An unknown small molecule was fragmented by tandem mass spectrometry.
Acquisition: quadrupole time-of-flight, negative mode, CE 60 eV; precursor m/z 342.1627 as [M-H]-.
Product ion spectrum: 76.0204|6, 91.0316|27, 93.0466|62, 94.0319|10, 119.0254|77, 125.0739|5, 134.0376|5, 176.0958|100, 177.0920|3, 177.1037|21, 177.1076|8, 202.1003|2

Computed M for [M-H]-: 342.1627 + 1.0073 = 343.1700
Of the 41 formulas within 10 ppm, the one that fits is C19H22FN3O2 (+1.1 ppm, RDBE 10).
Fragment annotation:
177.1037 C10H13N2O-, loss of C9H8FNO
176.0958 C10H12N2O-, loss of C9H9FNO
119.0254 C6H3N2O-, loss of C13H18FNO
Final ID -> CC(NC(=O)c1ccc(NC(=O)C(C)(C)C)nc1)c1ccc(F)cc1 | C19H22FN3O2
